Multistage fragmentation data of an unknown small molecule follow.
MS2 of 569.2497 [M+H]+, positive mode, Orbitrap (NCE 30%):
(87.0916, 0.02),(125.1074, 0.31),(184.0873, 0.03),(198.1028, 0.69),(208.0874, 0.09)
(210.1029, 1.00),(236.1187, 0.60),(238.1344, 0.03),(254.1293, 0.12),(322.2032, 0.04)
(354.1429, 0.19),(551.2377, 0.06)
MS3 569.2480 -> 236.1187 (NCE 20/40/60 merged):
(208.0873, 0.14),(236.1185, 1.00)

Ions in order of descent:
C29H32F3N6O3+ -(C14H18F3N3O3)-> C15H14N3+
Q: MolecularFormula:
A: C29H31F3N6O3
Q: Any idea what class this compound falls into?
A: Benzenoids > Benzene and substituted derivatives > Benzoic acids and derivatives
Q: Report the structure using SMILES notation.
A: O=C(NCC(=O)N1CCC(NC2CCC(O)(c3ccc(-c4ncccn4)cn3)CC2)C1)c1cccc(C(F)(F)F)c1
